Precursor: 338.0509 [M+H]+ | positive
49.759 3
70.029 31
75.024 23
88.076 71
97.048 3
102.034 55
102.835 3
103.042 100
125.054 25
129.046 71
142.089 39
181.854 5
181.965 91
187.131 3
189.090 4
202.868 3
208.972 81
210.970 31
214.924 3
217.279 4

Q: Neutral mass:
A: 337.0426
Q: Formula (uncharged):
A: C14H16BrN3O2
Q: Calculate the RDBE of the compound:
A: 8
Q: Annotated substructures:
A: amide; aniline nitrogen; nitrile; benzene ring; morpholine; aryl bromide
Q: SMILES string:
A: N#Cc1c(Br)cccc1NCCC(=O)N1CCOCC1
Q: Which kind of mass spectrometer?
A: Bruker timsTOF Pro 2
Q: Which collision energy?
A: 60 eV
Q: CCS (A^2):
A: 237.9
